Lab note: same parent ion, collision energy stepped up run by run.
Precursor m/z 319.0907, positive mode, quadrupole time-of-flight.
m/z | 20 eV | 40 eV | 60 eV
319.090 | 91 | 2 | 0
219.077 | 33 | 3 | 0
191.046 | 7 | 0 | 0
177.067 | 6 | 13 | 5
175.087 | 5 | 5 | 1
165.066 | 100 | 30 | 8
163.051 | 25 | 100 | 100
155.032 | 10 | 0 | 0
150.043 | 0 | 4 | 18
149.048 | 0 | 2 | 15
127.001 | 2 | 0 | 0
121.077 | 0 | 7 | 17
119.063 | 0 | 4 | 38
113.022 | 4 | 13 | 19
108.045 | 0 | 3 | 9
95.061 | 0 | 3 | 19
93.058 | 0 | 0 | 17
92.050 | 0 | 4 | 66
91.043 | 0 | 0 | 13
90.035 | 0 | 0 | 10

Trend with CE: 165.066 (C8H9N2O2+) dominant early, 163.051 (C8H7N2O2+) dominant late.
adduct	[M+H]+
fragments	219.077 C11H11N2O3+; 165.066 C8H9N2O2+; 163.051 C8H7N2O2+; 155.032 C5H6F3O2+; 149.048 C8H7NO2+; 113.022 C3H4F3O+
formula	C13H13F3N2O4
smiles	Cn1c(=O)oc2cc(NC(=O)CCOCC(F)(F)F)ccc21
